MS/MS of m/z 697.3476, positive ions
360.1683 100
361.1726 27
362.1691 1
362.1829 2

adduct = [2M+Na]+
formula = C20H23N3O2
instrument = Bruker timsTOF Pro 2
collision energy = stepped 20/40/60 eV
ccs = 259.1
